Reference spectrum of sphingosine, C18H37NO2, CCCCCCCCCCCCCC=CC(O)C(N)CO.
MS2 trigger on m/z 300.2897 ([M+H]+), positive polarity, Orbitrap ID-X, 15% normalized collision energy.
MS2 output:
intense [>30%]: 282.2800
moderate [5-30%]: 252.2692
faint [<5%]: 264.2694, 211.2062, 95.0854
